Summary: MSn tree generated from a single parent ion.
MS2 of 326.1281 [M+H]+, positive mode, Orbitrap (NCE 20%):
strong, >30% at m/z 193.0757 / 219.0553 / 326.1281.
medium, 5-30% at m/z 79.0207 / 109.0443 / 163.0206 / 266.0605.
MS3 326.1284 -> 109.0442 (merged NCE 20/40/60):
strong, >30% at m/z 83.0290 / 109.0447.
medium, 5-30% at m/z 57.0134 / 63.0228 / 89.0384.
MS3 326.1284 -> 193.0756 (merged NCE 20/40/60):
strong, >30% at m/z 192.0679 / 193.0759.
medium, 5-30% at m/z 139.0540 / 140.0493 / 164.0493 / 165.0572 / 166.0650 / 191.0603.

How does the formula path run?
C21H16N3O+ -(C8H7NO)-> C13H9N2+
{"formula": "C21H15N3O", "smiles": "n12ccc3ccccc3c1c(C#N)cc2C(=O)Nc1ccccc1C"}
